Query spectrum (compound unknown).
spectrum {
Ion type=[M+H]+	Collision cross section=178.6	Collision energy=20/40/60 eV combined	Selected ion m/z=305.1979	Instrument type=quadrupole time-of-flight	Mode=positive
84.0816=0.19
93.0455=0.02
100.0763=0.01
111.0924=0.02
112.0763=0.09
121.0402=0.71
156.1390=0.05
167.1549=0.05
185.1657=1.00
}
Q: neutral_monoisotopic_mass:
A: 304.1899
Q: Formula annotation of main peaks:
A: 185.1657 C10H21N2O+, 167.1549 C10H19N2+, 121.0402 C6H5N2O+, 112.0763 C6H10NO+, 84.0816 C5H10N+
Q: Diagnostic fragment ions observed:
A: 84.0816 = tetrahydropyridinium (piperidine type)
Q: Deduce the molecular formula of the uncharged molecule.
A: C16H24N4O2
Q: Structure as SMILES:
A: C1CC(C(=O)NCC(C)C)CN(C(=O)Nc2ccncc2)C1
Q: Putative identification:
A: N3-(2-methylpropyl)-N1-(pyridin-4-yl)piperidine-1,3-dicarboxamide
